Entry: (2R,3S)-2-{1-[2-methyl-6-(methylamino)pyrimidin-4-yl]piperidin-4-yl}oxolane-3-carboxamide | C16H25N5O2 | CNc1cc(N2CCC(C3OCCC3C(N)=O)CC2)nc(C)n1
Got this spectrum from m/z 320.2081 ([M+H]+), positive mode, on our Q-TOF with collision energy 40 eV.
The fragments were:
strong (>30%): 320.2079 [C16H26N5O2+] 151.0987 [C7H11N4+]
medium (5-30%): 303.1817 [C16H23N4O2+] 235.1561 [C12H19N4O+] 217.1451 [C12H17N4+] 205.1453 [C11H17N4+] 165.1127 [C8H13N4+] 139.0982 [C6H11N4+] 81.0445
CCS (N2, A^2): 181.2
